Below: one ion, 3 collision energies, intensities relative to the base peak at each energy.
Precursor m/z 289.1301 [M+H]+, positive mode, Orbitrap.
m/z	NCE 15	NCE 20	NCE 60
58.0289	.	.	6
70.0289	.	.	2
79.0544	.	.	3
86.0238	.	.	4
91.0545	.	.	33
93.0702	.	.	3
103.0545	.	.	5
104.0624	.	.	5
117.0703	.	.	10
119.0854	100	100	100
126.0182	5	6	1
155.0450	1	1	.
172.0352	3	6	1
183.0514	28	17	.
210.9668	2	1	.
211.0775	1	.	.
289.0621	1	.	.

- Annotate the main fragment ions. 183.0514 C6H7N4O3+; 119.0854 C9H11+; 91.0545 C7H7+
- Top-ranked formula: C14H16N4O3
- Assigned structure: Cc1cccc(C)c1CNC(=O)c1cn(CC(=O)O)nn1
